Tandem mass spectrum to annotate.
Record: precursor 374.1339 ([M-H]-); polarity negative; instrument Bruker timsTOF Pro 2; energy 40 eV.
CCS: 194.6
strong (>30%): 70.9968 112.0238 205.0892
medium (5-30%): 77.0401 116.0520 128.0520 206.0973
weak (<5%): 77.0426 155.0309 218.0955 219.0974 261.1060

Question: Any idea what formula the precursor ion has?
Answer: C22H20N3OS-
Question: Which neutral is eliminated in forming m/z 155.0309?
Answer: C16H13N
Question: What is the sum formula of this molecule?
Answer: C22H21N3OS
Question: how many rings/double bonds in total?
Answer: 14
Question: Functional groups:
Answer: amide; benzene ring; indole; thiazole
Question: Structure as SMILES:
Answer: Cc1nc(C)c(C(=O)NCC(c2ccccc2)c2c[nH]c3ccccc23)s1
Question: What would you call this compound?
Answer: N-[2-(1H-indol-3-yl)-2-phenylethyl]-2,4-dimethyl-1,3-thiazole-5-carboxamide
